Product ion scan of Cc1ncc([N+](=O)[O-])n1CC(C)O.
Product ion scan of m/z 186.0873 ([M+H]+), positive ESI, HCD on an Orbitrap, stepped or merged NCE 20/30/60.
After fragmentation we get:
-----
m=42.0337 h=17
m=43.0177 h=6
m=56.0368 h=4
m=59.0490 h=21
m=82.0523 h=28
m=98.0473 h=2
m=111.0426 h=3
m=128.0454 h=100
m=186.0874 h=17
-----
